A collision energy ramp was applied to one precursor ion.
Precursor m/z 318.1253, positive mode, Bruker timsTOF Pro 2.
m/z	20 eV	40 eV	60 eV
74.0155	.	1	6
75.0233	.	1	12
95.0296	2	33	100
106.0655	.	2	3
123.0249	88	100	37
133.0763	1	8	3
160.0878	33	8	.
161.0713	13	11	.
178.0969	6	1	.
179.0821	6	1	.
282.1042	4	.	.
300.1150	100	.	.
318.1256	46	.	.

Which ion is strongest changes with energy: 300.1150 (C16H15FN3O2+) at the low end, 95.0296 (C6H4F+) at the high end.
ADDUCT: [M+H]+
FRAGMENTS: 300.1150 C16H15FN3O2+; 161.0713 C9H9N2O+; 123.0249 C7H4FO+; 95.0296 C6H4F+; 75.0233 C6H3+
FORMULA: C16H16FN3O3
SMILES: O=C(O)c1cn[nH]c1C1CCCCN1C(=O)c1cccc(F)c1
